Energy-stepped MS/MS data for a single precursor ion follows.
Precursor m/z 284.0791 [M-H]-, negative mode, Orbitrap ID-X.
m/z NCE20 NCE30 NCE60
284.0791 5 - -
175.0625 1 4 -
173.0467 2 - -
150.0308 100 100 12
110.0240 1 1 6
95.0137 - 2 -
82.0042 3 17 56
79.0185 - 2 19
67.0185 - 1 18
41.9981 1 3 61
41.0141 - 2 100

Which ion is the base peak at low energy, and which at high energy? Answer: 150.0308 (C6H4N3O2-) and 41.0141 (CHN2-), respectively.
Formula	C13H11N5O3
Smiles	O=C(NCc1ccccn1)Nc1nnc(-c2ccco2)o1
